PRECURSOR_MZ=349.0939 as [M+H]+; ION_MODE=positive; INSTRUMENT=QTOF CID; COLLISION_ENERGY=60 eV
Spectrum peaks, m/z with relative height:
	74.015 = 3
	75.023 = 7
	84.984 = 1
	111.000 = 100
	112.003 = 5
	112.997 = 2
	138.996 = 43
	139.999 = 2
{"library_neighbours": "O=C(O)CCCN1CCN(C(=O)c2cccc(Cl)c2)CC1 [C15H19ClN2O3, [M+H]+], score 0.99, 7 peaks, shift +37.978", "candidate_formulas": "C15H16ClF3N2O2 (+4.0 ppm), C11H17N4O7P (+9.0 ppm), C23H12N2O2 (-9.3 ppm); 106 CHNOPSFCl formulas within 10 ppm", "formula": "C15H16ClF3N2O2", "fragments": "75.023 C6H3+; 74.015 C6H2+", "groups": "amide, benzene ring, trifluoromethyl, aryl chloride", "smiles": "O=C(CC(F)(F)F)N1CCCN(C(=O)c2cccc(Cl)c2)CC1"}
